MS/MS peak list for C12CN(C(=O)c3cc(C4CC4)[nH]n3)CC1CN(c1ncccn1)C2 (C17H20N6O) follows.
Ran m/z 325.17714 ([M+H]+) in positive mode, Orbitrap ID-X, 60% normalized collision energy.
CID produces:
<pre>
    153.06565;100
    191.12891;39
    95.04894;29
    135.05509;23
    122.07107;11
    105.04450;10
    44.04944;10
    146.07113;7
    77.03841;7
    53.00211;6
    53.03849;4
    79.05403;4
</pre>
